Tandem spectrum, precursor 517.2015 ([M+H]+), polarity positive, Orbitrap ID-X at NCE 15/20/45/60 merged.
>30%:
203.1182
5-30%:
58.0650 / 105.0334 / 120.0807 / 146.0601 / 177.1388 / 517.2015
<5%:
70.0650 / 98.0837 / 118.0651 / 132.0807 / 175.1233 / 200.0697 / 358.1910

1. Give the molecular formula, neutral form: C27H28N6O3S
2. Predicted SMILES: C1CN(C)CCN1c1ccc(C(=O)Nc2cc(-c3cccc(NS(=O)(=O)c4ccccc4)c3)[nH]n2)cc1
3. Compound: bpr1j-097
